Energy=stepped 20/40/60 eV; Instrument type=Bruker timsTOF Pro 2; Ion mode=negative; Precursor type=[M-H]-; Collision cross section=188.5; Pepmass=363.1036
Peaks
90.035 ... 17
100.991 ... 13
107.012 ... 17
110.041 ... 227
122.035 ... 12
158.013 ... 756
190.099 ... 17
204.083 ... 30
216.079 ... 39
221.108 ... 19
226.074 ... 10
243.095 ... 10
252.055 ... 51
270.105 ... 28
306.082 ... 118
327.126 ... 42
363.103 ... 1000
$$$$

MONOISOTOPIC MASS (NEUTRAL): 364.1102
State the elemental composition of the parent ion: C17H17ClFN4O2-
What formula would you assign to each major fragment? 327.126 C17H16FN4O2-, 252.055 C11H11ClN3O2-, 216.079 C11H10N3O2-, 158.013 C5H5ClN3O-, 110.041 C6H5FN-
m/z 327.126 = C17H16FN4O2-
Characteristic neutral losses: ClH (hydrogen chloride) to 327.126
MolecularFormula: C17H18ClFN4O2
What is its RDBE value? 10
Notes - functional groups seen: amide; benzene ring; piperidine; aryl fluoride; aryl chloride
Output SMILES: Cn1ncc(N2CCC(C(=O)Nc3cccc(F)c3)CC2)c(Cl)c1=O
